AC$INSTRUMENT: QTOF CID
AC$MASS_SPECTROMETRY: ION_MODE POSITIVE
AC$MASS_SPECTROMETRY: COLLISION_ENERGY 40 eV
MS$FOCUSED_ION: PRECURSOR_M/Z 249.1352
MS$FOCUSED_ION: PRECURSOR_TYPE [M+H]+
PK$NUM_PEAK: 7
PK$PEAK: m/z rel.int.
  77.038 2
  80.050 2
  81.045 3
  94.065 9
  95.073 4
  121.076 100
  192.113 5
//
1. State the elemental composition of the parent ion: C12H17N4O2+
2. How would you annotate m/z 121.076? C7H9N2+
3. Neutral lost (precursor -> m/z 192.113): C2H3NO
4. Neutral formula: C12H16N4O2
5. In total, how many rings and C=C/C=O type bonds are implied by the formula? 7
6. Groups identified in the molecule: amide; lactam; piperazine; pyrazole
7. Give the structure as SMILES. O=C1CN(C(=O)C2CCCc3[nH]ncc32)CCN1
